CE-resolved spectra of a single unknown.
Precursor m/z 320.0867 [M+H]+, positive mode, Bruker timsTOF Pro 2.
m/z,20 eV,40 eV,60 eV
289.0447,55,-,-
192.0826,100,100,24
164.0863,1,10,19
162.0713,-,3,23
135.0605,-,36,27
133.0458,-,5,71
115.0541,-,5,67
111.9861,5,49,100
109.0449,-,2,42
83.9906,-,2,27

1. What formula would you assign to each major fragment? 289.0447 C14H10FN2O2S+, 192.0826 C11H11FNO+, 164.0863 C10H11FN+, 162.0713 C10H9FN+, 135.0605 C9H8F+, 133.0458 C9H6F+, 115.0541 C9H7+, 109.0449 C7H6F+
2. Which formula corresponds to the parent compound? C15H14FN3O2S
3. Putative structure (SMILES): CN1C(=O)CC(NC(=O)c2cscn2)C1c1ccc(F)cc1
